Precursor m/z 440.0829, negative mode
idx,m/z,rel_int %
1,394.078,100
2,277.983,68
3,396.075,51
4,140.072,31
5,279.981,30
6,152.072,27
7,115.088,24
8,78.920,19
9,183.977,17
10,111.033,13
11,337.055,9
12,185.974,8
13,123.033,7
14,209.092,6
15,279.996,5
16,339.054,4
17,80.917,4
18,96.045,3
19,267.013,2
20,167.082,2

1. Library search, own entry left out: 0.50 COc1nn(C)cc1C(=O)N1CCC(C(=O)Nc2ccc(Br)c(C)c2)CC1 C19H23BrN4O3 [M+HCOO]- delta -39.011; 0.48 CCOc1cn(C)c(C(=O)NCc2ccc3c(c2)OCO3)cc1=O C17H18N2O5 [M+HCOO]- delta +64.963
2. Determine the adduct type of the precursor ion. [M+HCOO]-
3. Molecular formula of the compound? C17H22BrN3O3
4. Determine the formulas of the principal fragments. 394.078 C17H21BrN3O3-; 277.983 C12H9BrNO2-; 152.072 C8H10NO2-; 140.072 C7H10NO2-; 115.088 C5H11N2O-
5. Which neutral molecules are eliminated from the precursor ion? CH2O2 (formic acid from the adduct) to 394.078
6. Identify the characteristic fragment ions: 78.920 = bromide
7. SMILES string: CCN(CC(=O)NC)C(=O)C1CC(=O)N(c2ccc(Br)c(C)c2)C1
8. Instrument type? Bruker timsTOF Pro 2
9. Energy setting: 20/40/60 eV combined
10. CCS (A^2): 198.0
